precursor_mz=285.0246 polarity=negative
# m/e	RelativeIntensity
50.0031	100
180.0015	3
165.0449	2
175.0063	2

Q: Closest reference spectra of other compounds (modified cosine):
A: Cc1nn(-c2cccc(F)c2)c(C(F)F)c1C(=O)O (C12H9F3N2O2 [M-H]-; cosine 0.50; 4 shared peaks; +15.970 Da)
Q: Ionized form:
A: [M-H]-
Q: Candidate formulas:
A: C12H9ClF2N2O2 (-0.6 ppm), C9H16Cl2N2O2S (+3.2 ppm), C8H16ClN2O3PS (+3.8 ppm); 25 CHNOPSFCl formulas within 5 ppm
Q: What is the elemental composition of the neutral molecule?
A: C12H9ClF2N2O2
Q: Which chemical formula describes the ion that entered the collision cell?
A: C12H8ClF2N2O2-
Q: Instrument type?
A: Orbitrap ID-X
Q: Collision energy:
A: 60% (normalized)
